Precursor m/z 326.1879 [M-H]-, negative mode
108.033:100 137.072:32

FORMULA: C19H25N3O2
PRECURSOR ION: C19H24N3O2-
FRAGMENTS: 137.072 C7H9N2O-; 108.033 C5H4N2O-
SMILES: CCn1cc(NC(=O)NC(C)(C)CCc2ccccc2)ccc1=O
INSTRUMENT: Bruker timsTOF Pro 2
COLLISION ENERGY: 40 eV
CCS: 188.9
